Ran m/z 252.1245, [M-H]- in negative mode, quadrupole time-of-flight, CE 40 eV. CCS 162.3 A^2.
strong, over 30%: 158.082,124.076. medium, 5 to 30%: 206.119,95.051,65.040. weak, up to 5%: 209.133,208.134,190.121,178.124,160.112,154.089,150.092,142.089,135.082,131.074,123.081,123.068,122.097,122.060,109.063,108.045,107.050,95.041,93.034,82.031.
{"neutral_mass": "253.1314", "candidate_formulas": "C13H19NO4 (+1.5 ppm), C10H20FNO5 (-3.1 ppm), C7H20N5O3P (+5.5 ppm), C11H16FN5O (-8.3 ppm); 9 CHNOPSFCl formulas within 10 ppm", "formula": "C13H19NO4", "precursor_ion": "C13H18NO4-", "fragments": "208.134 C12H18NO2-, 206.119 C12H16NO2-, 158.082 C7H12NO3-, 135.082 C9H11O-, 124.076 C7H10NO-, 95.051 C6H7O-, 93.034 C6H5O-, 65.040 C5H5-", "groups": "carboxylic acid, amide", "smiles": "O=C(O)CN(C(=O)C1CC=CC1)C1CCOCC1"}
